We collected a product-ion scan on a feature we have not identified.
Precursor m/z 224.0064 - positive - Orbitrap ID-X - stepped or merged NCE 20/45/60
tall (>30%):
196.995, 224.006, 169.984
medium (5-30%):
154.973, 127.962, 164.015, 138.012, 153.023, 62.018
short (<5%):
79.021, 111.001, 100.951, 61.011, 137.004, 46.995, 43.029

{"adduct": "[M+H]+", "formula": "C7H5N5S2", "groups": "aniline nitrogen; nitrile; thioether; pyridine", "smiles": "N#CSc1cc(SC#N)c(N)nc1N"}
